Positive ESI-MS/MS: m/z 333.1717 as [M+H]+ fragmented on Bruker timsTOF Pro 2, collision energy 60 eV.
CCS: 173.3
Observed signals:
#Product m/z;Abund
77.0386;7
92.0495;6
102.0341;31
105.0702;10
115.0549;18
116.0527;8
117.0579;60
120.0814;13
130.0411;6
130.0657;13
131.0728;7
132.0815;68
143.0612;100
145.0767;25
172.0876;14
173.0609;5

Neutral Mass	332.1637
Precursor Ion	C20H21N4O+
Fragments	145.0767 C9H9N2+, 143.0612 C9H7N2+, 132.0815 C9H10N+, 117.0579 C8H7N+, 102.0341 C7H4N+
Diagnostic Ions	77.0386 = phenyl
Formula	C20H20N4O
Rdbe	13
Groups	amide, aniline nitrogen, benzene ring
Name	N-[2-(3-methylquinoxalin-2-yl)-1,2,3,4-tetrahydroisoquinolin-5-yl]acetamide
Smiles	CC(=O)Nc1cccc2c1CCN(c1nc3ccccc3nc1C)C2
